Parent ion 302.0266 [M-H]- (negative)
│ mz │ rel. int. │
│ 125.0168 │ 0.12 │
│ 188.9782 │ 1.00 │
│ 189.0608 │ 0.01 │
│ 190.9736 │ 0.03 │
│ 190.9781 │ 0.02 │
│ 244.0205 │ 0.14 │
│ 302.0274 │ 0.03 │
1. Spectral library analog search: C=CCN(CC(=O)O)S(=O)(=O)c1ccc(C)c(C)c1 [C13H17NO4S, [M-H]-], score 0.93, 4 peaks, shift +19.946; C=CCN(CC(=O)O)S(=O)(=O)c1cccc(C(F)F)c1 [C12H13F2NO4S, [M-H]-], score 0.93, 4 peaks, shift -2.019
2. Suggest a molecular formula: C12H14ClNO4S
3. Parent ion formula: C12H13ClNO4S-
4. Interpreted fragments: 244.0205 C10H11ClNO2S-, 188.9782 C7H6ClO2S-, 125.0168 C7H6Cl-
5. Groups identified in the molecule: carboxylic acid; sulfonamide; benzene ring; aryl chloride
6. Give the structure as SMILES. C=CCN(CC(=O)O)S(=O)(=O)c1cc(Cl)ccc1C
7. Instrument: Bruker timsTOF Pro 2
8. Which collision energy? 20 eV
9. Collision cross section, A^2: 164.0
